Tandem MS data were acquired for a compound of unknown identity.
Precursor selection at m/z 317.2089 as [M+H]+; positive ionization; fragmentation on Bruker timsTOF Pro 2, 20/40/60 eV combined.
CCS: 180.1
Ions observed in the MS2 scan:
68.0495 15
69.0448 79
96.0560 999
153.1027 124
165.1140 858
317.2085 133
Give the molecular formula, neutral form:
C16H24N6O
Anyone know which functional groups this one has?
tertiary amine, pyridine, pyrrolidine
Report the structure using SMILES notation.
CN(C)Cc1cc(OC2CCN(Cc3cnn(C)n3)C2)ccn1
